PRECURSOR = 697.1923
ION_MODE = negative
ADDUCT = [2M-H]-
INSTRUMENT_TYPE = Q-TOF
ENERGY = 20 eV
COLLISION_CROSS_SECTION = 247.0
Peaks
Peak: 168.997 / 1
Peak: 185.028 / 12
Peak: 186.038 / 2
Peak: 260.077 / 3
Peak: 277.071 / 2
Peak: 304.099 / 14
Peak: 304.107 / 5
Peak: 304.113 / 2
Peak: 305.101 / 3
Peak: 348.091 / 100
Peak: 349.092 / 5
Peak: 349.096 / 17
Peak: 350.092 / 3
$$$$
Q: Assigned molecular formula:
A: C17H19NO5S
Q: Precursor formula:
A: C34H37N2O10S2-
Q: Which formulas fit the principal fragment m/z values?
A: 348.091 C17H18NO5S-, 185.028 C8H9O3S-
Q: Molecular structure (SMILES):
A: CCOc1ccc(S(=O)(=O)N(C)c2ccc(C)cc2)cc1C(=O)O
